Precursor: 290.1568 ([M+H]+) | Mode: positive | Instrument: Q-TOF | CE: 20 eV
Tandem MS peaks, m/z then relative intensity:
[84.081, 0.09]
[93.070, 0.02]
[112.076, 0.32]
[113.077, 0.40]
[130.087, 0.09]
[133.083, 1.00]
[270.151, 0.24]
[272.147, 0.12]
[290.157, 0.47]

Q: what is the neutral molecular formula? C14H21F2NO3
Which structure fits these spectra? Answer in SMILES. CC1(C(=O)N2CCCC(C(=O)O)C2)CCC(F)(F)CC1
State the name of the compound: 1-(4,4-difluoro-1-methylcyclohexanecarbonyl)piperidine-3-carboxylic acid
